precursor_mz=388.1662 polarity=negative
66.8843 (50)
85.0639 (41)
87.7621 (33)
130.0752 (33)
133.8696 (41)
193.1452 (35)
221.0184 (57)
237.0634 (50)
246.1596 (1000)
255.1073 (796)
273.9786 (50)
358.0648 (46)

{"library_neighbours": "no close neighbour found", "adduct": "[M-H]-", "candidate_formulas": "C23H23N3O3 (-1.2 ppm), C18H26F3N3OS (-3.6 ppm), C14H28N7O2PS (-7.2 ppm), C16H31ClF2NO3P (+9.4 ppm); 91 CHNOPSFCl formulas within 10 ppm", "formula": "C23H23N3O3", "smiles": "O=C1c2ccccc2N2C(=O)CCC2(C(=O)NCC(=C)C)N1Cc1ccccc1", "instrument": "Bruker timsTOF Pro 2", "collision_energy": "60 eV", "ccs": "200.8"}
